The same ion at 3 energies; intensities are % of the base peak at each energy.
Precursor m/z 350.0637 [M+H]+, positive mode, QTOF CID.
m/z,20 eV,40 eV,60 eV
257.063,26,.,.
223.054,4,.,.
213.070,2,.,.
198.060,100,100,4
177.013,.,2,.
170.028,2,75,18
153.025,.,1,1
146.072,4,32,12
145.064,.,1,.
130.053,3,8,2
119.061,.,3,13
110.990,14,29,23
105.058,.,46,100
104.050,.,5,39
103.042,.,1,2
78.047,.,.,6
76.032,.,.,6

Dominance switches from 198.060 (C9H12NO2S+) to 105.058 (C7H7N+) across the collision energy range.
FRAGMENTS	198.060 C9H12NO2S+, 170.028 C7H8NO2S+, 146.072 C8H8N3+, 110.990 C5H3OS+, 105.058 C7H7N+, 104.050 C7H6N+
FORMULA	C15H15N3O3S2
SMILES	s1cccc1-c1nc(CNc2cccc(S(=O)(=O)CC)c2)no1
